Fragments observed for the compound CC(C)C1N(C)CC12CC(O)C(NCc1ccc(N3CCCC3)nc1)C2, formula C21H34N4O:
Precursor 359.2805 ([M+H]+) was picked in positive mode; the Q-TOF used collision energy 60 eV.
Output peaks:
161.108	1.00,
133.076	0.47,
106.066	0.30,
163.124	0.12,
134.097	0.09,
107.062	0.08,
147.092	0.06,
149.109	0.06,
119.061	0.05,
120.068	0.05,
118.065	0.05,
160.100	0.04,
132.067	0.04,
92.051	0.03,
132.081	0.03,
144.080	0.03
